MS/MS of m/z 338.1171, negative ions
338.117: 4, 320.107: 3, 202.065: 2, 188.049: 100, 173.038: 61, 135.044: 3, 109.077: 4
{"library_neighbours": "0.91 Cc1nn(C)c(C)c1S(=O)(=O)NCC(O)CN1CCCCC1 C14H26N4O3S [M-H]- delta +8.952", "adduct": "[M-H]-", "formula": "C15H21N3O4S", "fragments": "320.107 C15H18N3O3S-; 188.049 C6H10N3O2S-; 173.038 C6H9N2O2S-; 135.044 C8H7O2-; 109.077 C6H9N2-", "neutral_losses": "H2O (water) to 320.107", "groups": "alcohol; sulfonamide; furan; pyrazole", "smiles": "Cc1nn(C)c(C)c1S(=O)(=O)NCC1(O)CCCc2occc21", "instrument": "Orbitrap ID-X", "collision_energy": "45% (normalized)"}
